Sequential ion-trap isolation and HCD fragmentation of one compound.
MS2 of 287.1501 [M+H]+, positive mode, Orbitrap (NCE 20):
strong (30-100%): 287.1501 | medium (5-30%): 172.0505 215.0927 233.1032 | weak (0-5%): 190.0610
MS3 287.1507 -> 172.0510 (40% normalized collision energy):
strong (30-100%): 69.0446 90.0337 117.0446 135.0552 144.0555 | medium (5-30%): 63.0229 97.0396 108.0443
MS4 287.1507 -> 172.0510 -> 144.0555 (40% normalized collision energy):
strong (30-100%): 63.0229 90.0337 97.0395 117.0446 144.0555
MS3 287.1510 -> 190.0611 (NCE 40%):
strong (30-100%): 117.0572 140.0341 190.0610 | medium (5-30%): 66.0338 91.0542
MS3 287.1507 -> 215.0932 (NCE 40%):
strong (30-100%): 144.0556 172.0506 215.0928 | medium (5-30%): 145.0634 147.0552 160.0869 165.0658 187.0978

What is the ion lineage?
C15H19N4O2+ -(C6H13NO)-> C9H6N3O+ -(CO)-> C8H6N3+
C15H19N4O2+ -(C4H8O)-> C11H11N4O+
{"formula": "C15H18N4O2", "smiles": "CC1CCOCCN1C(=O)c1ccnc(-n2cccn2)c1"}
